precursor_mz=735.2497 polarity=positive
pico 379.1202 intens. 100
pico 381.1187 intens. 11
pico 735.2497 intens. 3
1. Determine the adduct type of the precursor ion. [2M+Na]+
2. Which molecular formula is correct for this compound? C18H20N4O2S
3. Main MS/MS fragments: 379.1202 C18H20N4NaO2S+
4. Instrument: Bruker timsTOF Pro 2
5. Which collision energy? 20/40/60 eV combined
6. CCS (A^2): 273.7
